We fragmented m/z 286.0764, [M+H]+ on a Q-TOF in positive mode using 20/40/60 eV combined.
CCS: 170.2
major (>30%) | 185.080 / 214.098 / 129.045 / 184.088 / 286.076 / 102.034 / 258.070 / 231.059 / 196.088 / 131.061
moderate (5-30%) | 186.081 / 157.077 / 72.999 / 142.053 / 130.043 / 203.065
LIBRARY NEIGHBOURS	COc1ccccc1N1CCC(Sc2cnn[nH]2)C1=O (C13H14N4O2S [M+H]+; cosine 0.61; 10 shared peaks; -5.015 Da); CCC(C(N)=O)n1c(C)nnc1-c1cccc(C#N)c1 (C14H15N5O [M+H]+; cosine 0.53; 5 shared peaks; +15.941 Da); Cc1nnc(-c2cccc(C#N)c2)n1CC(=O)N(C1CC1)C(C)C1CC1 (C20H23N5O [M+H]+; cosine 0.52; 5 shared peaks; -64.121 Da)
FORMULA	C13H11N5OS
GROUPS	lactam, nitrile, thioether, benzene ring
SMILES	N#Cc1ccc(N2CCC(Sc3cnn[nH]3)C2=O)cc1
